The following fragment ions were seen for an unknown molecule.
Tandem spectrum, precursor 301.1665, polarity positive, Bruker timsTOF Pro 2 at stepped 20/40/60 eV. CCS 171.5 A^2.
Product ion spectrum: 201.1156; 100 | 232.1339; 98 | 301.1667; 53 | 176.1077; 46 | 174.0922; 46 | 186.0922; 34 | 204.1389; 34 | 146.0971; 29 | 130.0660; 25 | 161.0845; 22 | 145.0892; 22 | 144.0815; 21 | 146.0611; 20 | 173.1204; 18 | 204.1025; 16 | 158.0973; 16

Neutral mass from [M+H]+: 301.1665 - 1.0073 = 300.1592 Da.
Entry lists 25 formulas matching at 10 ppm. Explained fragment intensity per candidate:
C16H20N4O2 +2.0 ppm, 100%
C11H21ClN8 +4.8 ppm, 85%
C9H17FN10O +7.1 ppm, 100%
Equal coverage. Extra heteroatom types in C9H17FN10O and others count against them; C16H20N4O2 stands (+2.0 ppm, RDBE 9).
Proposed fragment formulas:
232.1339 C14H18NO2+, loss of C2H3N3
204.1389 C13H18NO+, loss of C3H3N3O
201.1156 C11H13N4+, loss of C5H8O2
186.0922 C12H12NO+, loss of C4H9N3O
176.1077 C11H14NO+, loss of C5H7N3O
174.0922 C11H12NO+, loss of C5H9N3O
146.0971 C10H12N+, loss of C6H9N3O2
Which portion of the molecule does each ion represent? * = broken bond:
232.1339 *C(C)C(=O)N1CCCc2c(C)ccc(OC)c21
204.1389 *c1ccc(C)c2c1N(C(=O)C(*)C)CCC2
176.1077 *N1CCCc2c(C)ccc(OC)c21
174.0922 *N1CCCc2c(C)ccc(OC)c21
This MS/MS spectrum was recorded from COc1ccc(C)c2c1N(C(=O)C(C)n1cncn1)CCC2, which has the formula C16H20N4O2.
